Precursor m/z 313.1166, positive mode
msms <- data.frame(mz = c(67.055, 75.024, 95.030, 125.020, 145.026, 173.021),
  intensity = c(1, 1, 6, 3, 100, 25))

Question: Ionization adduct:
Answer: [M+H]+
Question: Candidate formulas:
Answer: C15H15F3N2O2 (+2.4 ppm), C14H20ClF3O2 (-3.4 ppm), C12H22ClFN2O2S (+6.0 ppm); 52 CHNOPSFCl formulas within 10 ppm
Question: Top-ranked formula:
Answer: C15H15F3N2O2
Question: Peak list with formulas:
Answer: 173.021 C8H4F3O+; 145.026 C7H4F3+; 125.020 C7H3F2+
Question: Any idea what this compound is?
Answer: N-(2-{5-azaspiro[2.3]hexan-5-yl}-2-oxoethyl)-2-(trifluoromethyl)benzamide
Question: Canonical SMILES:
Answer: O=C(NCC(=O)N1CC2(CC2)C1)c1ccccc1C(F)(F)F
Question: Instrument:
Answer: Bruker timsTOF Pro 2
Question: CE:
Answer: 60 eV
Question: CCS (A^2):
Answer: 167.9
